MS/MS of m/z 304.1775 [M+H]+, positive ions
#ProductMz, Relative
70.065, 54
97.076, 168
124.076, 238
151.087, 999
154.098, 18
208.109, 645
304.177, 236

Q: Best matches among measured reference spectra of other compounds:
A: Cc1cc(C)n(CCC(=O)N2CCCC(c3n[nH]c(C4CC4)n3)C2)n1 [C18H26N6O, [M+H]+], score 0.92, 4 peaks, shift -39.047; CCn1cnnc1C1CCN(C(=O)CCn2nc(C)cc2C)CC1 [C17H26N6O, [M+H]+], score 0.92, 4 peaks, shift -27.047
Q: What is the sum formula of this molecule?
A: C15H21N5O2
Q: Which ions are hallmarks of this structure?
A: 70.065 = pyrrolinium (proline/pyrrolidine immonium)
Q: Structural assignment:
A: Cc1cc(C)n(CCC(=O)N2CCCC2c2noc(C)n2)n1
Q: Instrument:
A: Bruker timsTOF Pro 2
Q: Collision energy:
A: 20 eV
Q: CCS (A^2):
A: 172.1
